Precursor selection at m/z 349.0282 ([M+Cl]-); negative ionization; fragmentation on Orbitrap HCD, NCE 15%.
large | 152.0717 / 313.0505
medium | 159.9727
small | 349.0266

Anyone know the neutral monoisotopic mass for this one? 314.0589. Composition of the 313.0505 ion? C14H15Cl2N2O2-. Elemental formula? C14H16Cl2N2O2. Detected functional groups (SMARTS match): amide; benzene ring; aryl chloride. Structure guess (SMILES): C1(C(N)=O)CCCCC1C(=O)Nc1ccc(Cl)c(Cl)c1. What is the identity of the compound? Lu AF21934.
